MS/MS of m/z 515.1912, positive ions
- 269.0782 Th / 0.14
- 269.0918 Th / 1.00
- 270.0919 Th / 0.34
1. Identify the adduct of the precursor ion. [2M+Na]+
2. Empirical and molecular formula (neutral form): C13H14N2O3
3. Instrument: Bruker timsTOF Pro 2
4. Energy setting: 20 eV
5. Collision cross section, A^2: 218.3
